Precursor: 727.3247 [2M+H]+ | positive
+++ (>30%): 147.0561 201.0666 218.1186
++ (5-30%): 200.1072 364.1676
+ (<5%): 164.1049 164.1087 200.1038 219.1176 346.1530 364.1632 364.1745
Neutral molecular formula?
C21H21N3O3
Fragmentation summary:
218.1186 C13H16NO2+, 201.0666 C11H9N2O2+, 147.0561 C8H7N2O+
SMILES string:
CC1(C)Cc2cccc(NC(=O)CCn3cnc4ccccc4c3=O)c2O1
Which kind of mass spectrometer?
Bruker timsTOF Pro 2
Which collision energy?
60 eV
CCS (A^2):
259.4
